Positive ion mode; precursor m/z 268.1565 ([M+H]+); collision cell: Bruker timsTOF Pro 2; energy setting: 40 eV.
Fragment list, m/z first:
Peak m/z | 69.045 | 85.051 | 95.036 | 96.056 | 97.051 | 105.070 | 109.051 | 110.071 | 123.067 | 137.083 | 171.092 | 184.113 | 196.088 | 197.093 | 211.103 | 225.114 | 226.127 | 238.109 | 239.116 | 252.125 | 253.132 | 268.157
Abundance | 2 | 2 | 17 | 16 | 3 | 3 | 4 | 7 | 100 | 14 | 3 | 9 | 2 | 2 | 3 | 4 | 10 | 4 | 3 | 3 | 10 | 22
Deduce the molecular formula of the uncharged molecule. C15H17N5
SMILES: CCc1ccc(Nc2cc(CC)nc3ncnn23)cc1
